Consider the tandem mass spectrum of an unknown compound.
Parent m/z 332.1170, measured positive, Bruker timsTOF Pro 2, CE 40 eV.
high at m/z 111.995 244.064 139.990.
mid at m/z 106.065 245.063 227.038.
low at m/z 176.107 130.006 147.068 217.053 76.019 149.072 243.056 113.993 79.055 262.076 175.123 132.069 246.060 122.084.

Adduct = [M+H]+
Precursor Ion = C17H19ClN3O2+
Formula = C17H18ClN3O2
Smiles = CCCC(=O)Nc1cccc(NC(=O)c2ccc(Cl)cn2)c1C
